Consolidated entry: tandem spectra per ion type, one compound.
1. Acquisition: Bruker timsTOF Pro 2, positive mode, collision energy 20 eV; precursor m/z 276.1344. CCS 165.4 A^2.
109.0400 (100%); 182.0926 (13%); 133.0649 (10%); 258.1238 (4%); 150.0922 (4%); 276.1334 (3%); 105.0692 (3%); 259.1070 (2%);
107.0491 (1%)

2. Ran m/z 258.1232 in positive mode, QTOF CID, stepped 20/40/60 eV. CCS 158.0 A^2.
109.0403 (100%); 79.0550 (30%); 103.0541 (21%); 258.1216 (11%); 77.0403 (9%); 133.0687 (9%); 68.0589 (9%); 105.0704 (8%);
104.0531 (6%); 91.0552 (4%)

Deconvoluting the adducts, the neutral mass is 275.1271 from 276.1344 as [M+H]+; 275.1265 from 258.1232 as [M+H-H2O]+.
{"formula": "C14H17N3O3", "fragments": "from the [M+H-H2O]+ precursor, 109.0403 C5H5N2O+, 105.0704 C8H9+, 103.0541 C8H7+, 79.0550 C6H7+, 77.0403 C6H5+", "smiles": "c1(C(=O)NCC(O)COc2ccccc2)cnn(C)c1"}
